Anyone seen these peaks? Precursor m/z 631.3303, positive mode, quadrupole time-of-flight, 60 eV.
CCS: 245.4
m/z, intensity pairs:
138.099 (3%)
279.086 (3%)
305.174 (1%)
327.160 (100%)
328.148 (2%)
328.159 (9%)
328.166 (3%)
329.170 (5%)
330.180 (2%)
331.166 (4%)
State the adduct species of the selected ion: [2M+Na]+
MolecularFormula: C16H21FN4O
